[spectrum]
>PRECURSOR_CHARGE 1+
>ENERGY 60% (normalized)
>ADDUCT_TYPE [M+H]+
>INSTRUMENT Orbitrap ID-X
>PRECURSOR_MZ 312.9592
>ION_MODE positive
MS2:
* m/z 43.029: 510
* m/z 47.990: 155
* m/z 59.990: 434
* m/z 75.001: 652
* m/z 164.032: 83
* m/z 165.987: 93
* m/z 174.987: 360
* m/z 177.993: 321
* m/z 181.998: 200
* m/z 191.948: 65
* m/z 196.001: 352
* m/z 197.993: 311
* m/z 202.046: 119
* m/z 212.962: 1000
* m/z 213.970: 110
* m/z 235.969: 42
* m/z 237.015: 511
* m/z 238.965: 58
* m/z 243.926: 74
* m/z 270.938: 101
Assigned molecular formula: C8H4ClF3N4S2. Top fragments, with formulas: 213.970 C6H4ClF3NS+, 212.962 C6H3ClF3NS+, 191.948 C6HClF2NS+, 181.998 C6H4ClF3N+, 177.993 C6H3F3NS+. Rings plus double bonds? 7. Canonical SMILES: Nc1nnc(Sc2ncc(C(F)(F)F)cc2Cl)s1.
